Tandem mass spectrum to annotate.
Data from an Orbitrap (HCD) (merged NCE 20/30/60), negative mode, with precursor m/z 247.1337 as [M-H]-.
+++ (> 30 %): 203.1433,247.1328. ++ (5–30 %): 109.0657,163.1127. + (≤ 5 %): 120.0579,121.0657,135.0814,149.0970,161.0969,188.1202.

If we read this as [M-H]-, the neutral should be 247.1337 + 1.0073 = 248.1410 Da.
The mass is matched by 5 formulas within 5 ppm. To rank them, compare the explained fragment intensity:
C15H20O3 -1.1 ppm, 25%
C9H21N4O2P +3.1 ppm, 25%
C8H20N6OS -3.8 ppm, 8%
Tie-break: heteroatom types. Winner C15H20O3 (-1.1 ppm, RDBE 6); runner-up C9H21N4O2P needs more element kinds.
Explained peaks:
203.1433 C14H19O-, loss of carbon dioxide (CO2)
188.1202 C13H16O-, loss of C2H3O2
163.1127 C11H15O-, loss of C4H4O2
149.0970 C10H13O-, loss of C5H6O2
135.0814 C9H11O-, loss of C6H8O2
109.0657 C7H9O-, loss of C8H10O2
Substructures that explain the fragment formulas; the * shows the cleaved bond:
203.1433 *C(=C)C1CCC(C)C2CC(=O)C(C)=C2C1
109.0657 *CC1=C(C)C(=O)CC1*
Taken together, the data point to Rupestonic acid (C15H20O3; C=C(C(=O)O)C1CCC(C)C2CC(=O)C(C)=C2C1).
